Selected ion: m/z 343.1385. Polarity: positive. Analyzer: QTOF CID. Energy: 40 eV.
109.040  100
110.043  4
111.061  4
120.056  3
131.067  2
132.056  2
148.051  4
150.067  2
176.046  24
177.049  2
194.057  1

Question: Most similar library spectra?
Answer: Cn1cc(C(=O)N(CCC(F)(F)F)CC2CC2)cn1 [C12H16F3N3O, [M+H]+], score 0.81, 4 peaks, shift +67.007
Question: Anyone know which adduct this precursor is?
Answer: [M+H]+
Question: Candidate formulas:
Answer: C15H17F3N4O2 (+2.5 ppm), C13H23FO9 (-4.1 ppm), C14H19FN4O5 (-8.0 ppm); 68 CHNOPSFCl formulas within 10 ppm
Question: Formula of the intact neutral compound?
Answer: C15H17F3N4O2
Question: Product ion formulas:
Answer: 176.046 C8H6N3O2+, 120.056 C6H6N3+, 111.061 C7H8F+
Question: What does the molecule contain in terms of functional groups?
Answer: amide; pyrazole; trifluoromethyl
Question: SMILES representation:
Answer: Cn1ccc(-c2cc(C(=O)NC(C3CCCC3)C(F)(F)F)no2)n1
